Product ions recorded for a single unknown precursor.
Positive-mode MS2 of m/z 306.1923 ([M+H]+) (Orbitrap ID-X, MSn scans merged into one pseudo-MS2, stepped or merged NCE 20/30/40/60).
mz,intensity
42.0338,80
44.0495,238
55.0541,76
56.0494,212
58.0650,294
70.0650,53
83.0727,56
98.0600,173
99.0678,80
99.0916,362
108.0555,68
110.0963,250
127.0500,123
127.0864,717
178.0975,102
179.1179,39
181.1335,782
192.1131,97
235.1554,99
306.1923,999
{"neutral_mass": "305.1852", "precursor_ion": "C15H24N5O2+", "fragments": "181.1335 C10H17N2O+, 127.0864 C6H11N2O+, 99.0916 C5H11N2+", "formula": "C15H23N5O2", "rdbe": "7", "groups": "amide, lactam, tertiary amine, piperidine, imidazole", "smiles": "CN1CCC(N2CCC(NC(=O)c3cn(C)cn3)CC2)C1=O"}
